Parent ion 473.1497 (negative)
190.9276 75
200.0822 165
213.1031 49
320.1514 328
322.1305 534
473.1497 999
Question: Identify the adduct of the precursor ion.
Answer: [M-H]-
Question: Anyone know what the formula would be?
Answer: C25H23ClN6O2
Question: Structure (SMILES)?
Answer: O=C(CCCc1nnc2c(=O)n(-c3ccc(Cl)cc3)ccn12)NCCc1c[nH]c2ccccc12
Question: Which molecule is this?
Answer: 4-[7-(4-CHLOROPHENYL)-8-OXO-7H,8H-[1,2,4]TRIAZOLO[4,3-A]PYRAZIN-3-YL]-N-[2-(1H-INDOL-3-YL)ETHYL]BUTANAMIDE
Question: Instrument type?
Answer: Orbitrap ID-X
Question: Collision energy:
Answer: NCE 20%
